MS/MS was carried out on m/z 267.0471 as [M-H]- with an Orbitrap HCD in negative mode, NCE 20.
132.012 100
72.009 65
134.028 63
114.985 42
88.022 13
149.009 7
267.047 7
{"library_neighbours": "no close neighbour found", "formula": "C8H16N2O4S2", "fragments": "134.028 C4H8NO2S-, 132.012 C4H6NO2S-, 114.985 C4H3O2S-, 88.022 C3H6NS-, 72.009 C2H2NO2-", "rdbe": "2", "class": "Carboxylic acids and derivatives / Amino acids, peptides, and analogues", "np_class": "Amino acids and Peptides; Small peptides", "smiles": "NC(CCSSCCC(N)C(=O)O)C(=O)O", "reported_from": "Homo sapiens"}
